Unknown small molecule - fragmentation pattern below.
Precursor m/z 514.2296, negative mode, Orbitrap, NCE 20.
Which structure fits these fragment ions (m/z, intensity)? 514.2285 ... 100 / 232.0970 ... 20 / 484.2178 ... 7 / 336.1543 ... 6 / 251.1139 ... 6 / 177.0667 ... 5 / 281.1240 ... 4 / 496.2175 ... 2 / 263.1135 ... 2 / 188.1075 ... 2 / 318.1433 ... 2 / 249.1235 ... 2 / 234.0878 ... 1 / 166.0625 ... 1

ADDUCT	[M-H]-
NEUTRAL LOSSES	CH2O (formaldehyde) to 484.2178
FORMULA	C25H33N5O7
SMILES	C(=O)(CC(NC(=O)C(CO)NC(=O)C(CC)NC(=O)c1ccc[nH]1)c1ccccc1)NC(CC)C(=O)O
NAME	Asterinin D
